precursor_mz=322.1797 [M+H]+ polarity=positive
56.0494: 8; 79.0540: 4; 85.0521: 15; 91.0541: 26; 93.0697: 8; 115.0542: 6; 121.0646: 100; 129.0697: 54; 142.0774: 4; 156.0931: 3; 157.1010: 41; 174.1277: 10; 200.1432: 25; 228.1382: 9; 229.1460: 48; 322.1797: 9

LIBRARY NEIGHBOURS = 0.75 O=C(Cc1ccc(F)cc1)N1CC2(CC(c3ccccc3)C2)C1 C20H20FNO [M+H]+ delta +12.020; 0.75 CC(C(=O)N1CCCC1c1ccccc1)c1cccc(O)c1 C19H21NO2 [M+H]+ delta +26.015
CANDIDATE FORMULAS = C11H21F2N7O2 (-0.2 ppm), C21H23NO2 (-1.4 ppm), C13H25ClFN5O (-2.3 ppm), C16H23F4NO (+2.6 ppm), C16H26F3NS (-4.3 ppm); 15 CHNOPSFCl formulas within 5 ppm
FORMULA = C21H23NO2
SMILES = CC(Oc1ccccc1)C(=O)N1CC2(CC(c3ccccc3)C2)C1
INSTRUMENT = Orbitrap ID-X
COLLISION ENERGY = NCE 30%
